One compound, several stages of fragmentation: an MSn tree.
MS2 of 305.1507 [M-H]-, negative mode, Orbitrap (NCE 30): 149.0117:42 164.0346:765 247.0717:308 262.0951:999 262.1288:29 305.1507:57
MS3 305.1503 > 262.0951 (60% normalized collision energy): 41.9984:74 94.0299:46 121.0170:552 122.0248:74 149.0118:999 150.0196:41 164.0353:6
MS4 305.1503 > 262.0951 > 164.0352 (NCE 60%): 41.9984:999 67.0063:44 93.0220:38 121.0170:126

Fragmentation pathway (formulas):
C16H21N2O4- -(C3H7)-> C13H14N2O4- -(C5H8NO)-> C8H6NO3-
Formula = C16H22N2O4
Smiles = COc1cc(NC(=O)C2CCCC(=O)N2)ccc1OC(C)C
